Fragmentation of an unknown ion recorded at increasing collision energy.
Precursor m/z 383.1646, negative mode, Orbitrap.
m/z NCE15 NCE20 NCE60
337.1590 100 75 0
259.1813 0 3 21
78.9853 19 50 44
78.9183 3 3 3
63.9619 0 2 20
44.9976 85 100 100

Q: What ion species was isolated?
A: [M+HCOO]-
Q: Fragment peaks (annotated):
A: 337.1590 C17H25N2O3S-, 259.1813 C16H23N2O-, 78.9853 CH3O2S-, 63.9619 O2S-
Q: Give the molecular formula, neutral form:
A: C17H26N2O3S
Q: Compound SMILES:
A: CC(NC(=O)CN(C1CCCCC1)S(C)(=O)=O)c1ccccc1
